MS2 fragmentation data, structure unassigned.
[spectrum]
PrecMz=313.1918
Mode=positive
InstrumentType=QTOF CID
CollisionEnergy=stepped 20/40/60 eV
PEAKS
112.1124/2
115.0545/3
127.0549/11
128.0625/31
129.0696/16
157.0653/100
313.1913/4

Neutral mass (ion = [M+H]+): 313.1918 - 1.0073 = 312.1845 Da.
The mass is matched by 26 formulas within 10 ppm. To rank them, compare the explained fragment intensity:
C19H24N2O2 +2.4 ppm, 90%
C10H26FN6O2P +2.0 ppm, 70%
C14H22F2N6 -9.2 ppm, 32%
C12H24N8S +0.2 ppm, 22%
C12H21FN8O +7.3 ppm, 22%
Record: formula C19H24N2O2; mass accuracy +2.4 ppm; RDBE 9; chosen by fragment support.
The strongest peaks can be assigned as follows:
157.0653 C11H9O+, loss of C8H16N2O
129.0696 C10H9+, loss of C9H16N2O2
128.0625 C10H8+, loss of C9H17N2O2
127.0549 C10H7+, loss of C9H18N2O2
Bond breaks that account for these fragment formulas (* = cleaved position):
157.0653 *C(c1ccccc1)c1ccco1
These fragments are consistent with N-[(furan-2-yl)(phenyl)methyl]-2-(4-methylpiperidin-1-yl)acetamide, C19H24N2O2 (CC1CCN(CC(=O)NC(c2ccccc2)c2ccco2)CC1).
